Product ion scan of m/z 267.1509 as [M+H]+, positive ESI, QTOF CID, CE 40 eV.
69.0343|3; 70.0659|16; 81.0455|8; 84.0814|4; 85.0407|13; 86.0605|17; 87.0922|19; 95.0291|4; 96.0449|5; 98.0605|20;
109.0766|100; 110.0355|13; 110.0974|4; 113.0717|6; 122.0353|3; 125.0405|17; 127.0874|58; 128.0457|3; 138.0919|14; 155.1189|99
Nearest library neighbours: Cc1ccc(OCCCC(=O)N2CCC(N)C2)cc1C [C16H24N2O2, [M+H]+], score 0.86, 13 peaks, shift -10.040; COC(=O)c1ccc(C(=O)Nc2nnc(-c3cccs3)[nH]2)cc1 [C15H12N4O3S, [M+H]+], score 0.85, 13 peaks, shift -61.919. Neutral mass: 266.1431. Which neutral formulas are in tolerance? C7H19FN8S (-0.4 ppm), C14H19FN2O2 (+2.1 ppm), C12H24FO3P (-4.1 ppm); 12 CHNOPSFCl formulas within 10 ppm. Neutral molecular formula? C14H19FN2O2. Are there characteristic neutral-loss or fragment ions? 70.0659 = pyrrolinium (proline/pyrrolidine immonium). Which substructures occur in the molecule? amide; primary amine; benzene ring; pyrrolidine; aryl fluoride. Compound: 1-(3-aminopyrrolidin-1-yl)-4-(4-fluorophenoxy)butan-1-one. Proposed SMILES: NC1CCN(C(=O)CCCOc2ccc(F)cc2)C1.
